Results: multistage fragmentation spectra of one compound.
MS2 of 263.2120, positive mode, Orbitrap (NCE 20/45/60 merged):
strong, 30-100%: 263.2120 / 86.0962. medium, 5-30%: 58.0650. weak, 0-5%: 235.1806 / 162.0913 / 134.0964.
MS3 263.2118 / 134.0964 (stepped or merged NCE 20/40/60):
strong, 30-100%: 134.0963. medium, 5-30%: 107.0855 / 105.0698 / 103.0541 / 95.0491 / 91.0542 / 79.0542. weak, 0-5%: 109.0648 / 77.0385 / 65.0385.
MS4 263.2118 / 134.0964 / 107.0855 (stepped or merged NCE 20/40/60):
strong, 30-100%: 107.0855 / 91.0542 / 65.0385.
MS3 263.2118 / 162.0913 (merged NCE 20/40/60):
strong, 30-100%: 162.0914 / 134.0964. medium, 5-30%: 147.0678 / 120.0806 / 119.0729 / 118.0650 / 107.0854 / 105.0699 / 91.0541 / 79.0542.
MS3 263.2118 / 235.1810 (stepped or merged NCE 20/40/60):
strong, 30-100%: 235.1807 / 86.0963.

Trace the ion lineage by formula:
C16H27N2O+, minus C7H15NO gives C9H12N+, minus CHN gives C8H11+
C16H27N2O+, minus C6H15N gives C10H12NO+
C16H27N2O+, minus C2H4 gives C14H23N2O+
adduct: [M]+
formula: C16H27N2O+
smiles: CC[N+](CC)(CC)CC(=O)Nc1c(C)cccc1C
